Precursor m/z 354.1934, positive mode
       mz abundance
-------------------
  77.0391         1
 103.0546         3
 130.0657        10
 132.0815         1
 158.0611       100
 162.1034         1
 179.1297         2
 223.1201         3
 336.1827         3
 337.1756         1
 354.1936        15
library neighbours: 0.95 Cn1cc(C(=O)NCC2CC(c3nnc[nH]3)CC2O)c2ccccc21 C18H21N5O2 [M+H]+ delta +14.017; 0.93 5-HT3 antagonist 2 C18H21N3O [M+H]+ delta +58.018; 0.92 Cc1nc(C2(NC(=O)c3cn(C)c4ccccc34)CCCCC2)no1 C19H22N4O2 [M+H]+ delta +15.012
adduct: [M+H]+
formula: C19H23N5O2
precursor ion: C19H24N5O2+
fragments: 223.1201 C10H15N4O2+; 158.0611 C10H8NO+; 130.0657 C9H8N+
diagnostic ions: 130.0657 = indolylmethyl (quinolinium)
groups: amide, alcohol, benzene ring, indole
smiles: Cn1cnnc1C1CC(O)C(CNC(=O)c2cn(C)c3ccccc23)C1
instrument: Bruker timsTOF Pro 2
collision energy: stepped 20/40/60 eV
ccs: 188.3
